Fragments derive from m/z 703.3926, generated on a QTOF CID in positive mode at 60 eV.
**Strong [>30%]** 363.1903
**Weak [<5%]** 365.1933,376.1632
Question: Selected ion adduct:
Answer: [2M+Na]+
Question: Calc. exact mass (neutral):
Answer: 340.2012
Question: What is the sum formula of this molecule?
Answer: C18H24N6O
Question: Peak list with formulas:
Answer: 363.1903 C18H24N6NaO+
